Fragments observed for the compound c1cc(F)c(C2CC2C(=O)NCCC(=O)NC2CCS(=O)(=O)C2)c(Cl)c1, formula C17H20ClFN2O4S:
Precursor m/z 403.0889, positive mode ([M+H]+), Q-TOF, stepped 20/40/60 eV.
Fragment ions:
[
- 133.046|20 C9H6F+
- 134.053|47 C9H7F+
- 136.044|4 C4H10NO2S+
- 143.007|19 C7H5ClF+
- 162.048|23
- 169.023|18
- 190.053|4 C7H12NO3S+
- 197.017|91
- 207.081|6
- 226.043|5 C11H10ClFNO+
- 268.054|100 C13H12ClFNO2+
- 403.090|40 C17H21ClFN2O4S+
]
